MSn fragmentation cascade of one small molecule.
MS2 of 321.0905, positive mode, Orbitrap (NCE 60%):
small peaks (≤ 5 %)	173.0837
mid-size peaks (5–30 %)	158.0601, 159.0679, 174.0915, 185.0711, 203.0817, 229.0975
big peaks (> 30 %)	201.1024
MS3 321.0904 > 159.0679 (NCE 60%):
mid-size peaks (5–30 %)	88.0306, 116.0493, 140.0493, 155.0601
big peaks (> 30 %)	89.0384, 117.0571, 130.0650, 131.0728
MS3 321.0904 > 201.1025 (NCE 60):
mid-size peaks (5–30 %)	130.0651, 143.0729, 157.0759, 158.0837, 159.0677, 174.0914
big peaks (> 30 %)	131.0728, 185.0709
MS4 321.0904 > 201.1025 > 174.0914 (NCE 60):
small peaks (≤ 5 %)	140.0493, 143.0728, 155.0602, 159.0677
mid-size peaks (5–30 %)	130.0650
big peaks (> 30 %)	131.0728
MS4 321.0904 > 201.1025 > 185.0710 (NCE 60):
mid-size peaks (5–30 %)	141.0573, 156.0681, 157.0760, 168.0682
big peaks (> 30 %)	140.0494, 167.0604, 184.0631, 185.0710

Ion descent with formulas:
C15H17N2O4S+ -(C5H8NO3S)-> C10H9NO+
C15H17N2O4S+ -(C3H4O3S)-> C12H13N2O+ -(CHN)-> C11H12NO+
C15H17N2O4S+ -(C3H4O3S)-> C12H13N2O+ -(CH4)-> C11H9N2O+
{"adduct": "[M+H]+", "formula": "C15H16N2O4S", "smiles": "COc1ccc2nccc(C(=O)NC3CCS(=O)(=O)C3)c2c1"}
